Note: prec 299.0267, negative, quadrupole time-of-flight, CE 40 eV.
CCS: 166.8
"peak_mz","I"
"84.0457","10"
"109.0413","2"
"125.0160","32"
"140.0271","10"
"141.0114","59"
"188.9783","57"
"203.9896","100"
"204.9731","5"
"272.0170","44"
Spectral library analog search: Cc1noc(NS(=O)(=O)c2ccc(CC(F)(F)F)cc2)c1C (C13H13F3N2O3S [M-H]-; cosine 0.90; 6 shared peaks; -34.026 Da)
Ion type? [M-H]-
Formula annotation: C12H13ClN2O3S
Does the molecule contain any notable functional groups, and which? sulfonamide; benzene ring; aryl chloride
Best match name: 3-chloro-N-(3,4-dimethyl-1,2-oxazol-5-yl)-4-methylbenzene-1-sulfonamide
Putative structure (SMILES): Cc1ccc(S(=O)(=O)Nc2onc(C)c2C)cc1Cl
